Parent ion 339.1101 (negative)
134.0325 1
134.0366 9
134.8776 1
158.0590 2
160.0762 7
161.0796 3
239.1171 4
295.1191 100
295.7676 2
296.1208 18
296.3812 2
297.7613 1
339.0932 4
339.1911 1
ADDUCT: [M-H]-
FORMULA: C17H16N4O4
RDBE: 12
GROUPS: carboxylic acid, amide, benzene ring, pyridine
SMILES: O=C(O)Cc1cccc(NC(=O)CCn2nc3ccccn3c2=O)c1
INSTRUMENT: Bruker timsTOF Pro 2
COLLISION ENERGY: 20 eV
CCS: 179.8
